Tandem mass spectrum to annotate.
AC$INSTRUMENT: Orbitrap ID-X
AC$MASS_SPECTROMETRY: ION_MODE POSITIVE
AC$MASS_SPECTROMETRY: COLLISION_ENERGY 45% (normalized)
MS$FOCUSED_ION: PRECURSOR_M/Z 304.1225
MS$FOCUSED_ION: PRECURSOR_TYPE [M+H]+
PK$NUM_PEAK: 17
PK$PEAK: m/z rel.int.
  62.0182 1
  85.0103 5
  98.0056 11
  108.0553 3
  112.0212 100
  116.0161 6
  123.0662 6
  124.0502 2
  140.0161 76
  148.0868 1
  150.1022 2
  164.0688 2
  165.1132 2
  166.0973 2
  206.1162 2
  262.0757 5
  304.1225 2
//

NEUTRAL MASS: 303.1154
NEUTRAL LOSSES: C3H6 (propene) to 262.0757
FORMULA: C14H17N5OS
GROUPS: pyrazole, thiazole
SMILES: CC(C)c1nn(C)cc1-c1noc(CCc2cscn2)n1
